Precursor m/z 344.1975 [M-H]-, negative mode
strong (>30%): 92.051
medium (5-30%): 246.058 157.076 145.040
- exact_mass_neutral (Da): 345.2052
- Possible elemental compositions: C17H29F2N3S (-0.7 ppm), C19H27N3O3 (-1.3 ppm), C12H24FN9O2 (+3.1 ppm), C17H24FN7 (-8.5 ppm); 26 CHNOPSFCl formulas within 10 ppm
- Deduce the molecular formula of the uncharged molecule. C19H27N3O3
- Identify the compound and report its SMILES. O=C(CN1CCCC(CCO)C1)Nc1ccccc1C(=O)NC1CC1
- Instrument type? Bruker timsTOF Pro 2
- Collision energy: 60 eV
- Collision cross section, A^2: 189.8
